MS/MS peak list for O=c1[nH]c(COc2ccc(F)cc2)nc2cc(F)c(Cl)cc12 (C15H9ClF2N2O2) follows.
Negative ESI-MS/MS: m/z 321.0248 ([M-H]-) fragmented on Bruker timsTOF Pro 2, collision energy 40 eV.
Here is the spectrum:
210.000 999 C9H4ClFN2O-
174.023 101 C9H3FN2O-
208.992 56
190.019 41
153.986 37
264.003 21
Collision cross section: 168.2
